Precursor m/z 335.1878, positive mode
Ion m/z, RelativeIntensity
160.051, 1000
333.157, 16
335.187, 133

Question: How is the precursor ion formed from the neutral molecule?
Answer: [M+H]+
Question: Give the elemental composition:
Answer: C20H22N4O
Question: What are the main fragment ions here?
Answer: 160.051 C8H6N3O+
Question: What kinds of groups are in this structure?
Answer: amide; benzene ring; pyrrolidine; pyrazole; pyrimidine
Question: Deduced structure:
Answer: Cc1ccccc1C1CC(C)N(C(=O)c2c(C)nn3cccnc23)C1
Question: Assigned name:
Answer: 2-methyl-4-(2-methylphenyl)-1-{2-methylpyrazolo[1,5-a]pyrimidine-3-carbonyl}pyrrolidine
Question: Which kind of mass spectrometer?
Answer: Bruker timsTOF Pro 2
Question: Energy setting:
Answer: 20 eV
Question: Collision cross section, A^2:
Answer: 183.2
